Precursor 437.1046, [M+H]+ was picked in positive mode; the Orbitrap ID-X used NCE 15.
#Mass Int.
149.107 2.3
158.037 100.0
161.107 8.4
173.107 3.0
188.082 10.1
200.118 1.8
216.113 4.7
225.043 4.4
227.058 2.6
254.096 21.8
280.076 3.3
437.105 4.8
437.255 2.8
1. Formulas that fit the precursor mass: C19H21ClN4O4S (+0.3 ppm), C25H21FO2S2 (+1.4 ppm), C17H23ClFN2O6P (+1.6 ppm), C15H22FN4O6PS (-1.9 ppm), C25H16ClF3N2 (+4.4 ppm); 154 CHNOPSFCl formulas within 5 ppm
2. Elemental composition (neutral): C19H21ClN4O4S
3. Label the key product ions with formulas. 254.096 C11H16N3O2S+, 188.082 C10H10N3O+, 158.037 C7H9ClNO+
4. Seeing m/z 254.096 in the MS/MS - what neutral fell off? C8H6ClNO2
5. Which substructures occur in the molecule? methoxy, aniline nitrogen, sulfonamide, urea, benzene ring, aryl chloride
6. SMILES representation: C1(N2c3ccccc3N(CCNC(=O)Nc3cc(Cl)ccc3OC)S2(=O)=O)CC1
